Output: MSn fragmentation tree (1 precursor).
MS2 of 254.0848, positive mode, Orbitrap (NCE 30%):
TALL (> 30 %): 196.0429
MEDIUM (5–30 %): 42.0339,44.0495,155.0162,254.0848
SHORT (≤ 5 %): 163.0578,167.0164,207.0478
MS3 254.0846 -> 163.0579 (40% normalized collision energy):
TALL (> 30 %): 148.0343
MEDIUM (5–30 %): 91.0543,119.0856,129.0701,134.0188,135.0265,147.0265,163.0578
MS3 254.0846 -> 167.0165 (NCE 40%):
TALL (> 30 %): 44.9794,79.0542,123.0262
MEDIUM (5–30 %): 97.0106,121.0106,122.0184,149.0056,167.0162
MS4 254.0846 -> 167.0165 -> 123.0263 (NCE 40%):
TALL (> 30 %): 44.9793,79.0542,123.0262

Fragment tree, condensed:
C12H16NO3S+ -(C2H5NO3)-> C10H11S+
C12H16NO3S+ -(C4H9NO)-> C8H7O2S+ -(CO2)-> C7H7S+
Adduct	[M+H]+
Formula	C12H15NO3S
Smiles	O=C(O)c1cc2c(s1)C1(CCNCC1)OCC2
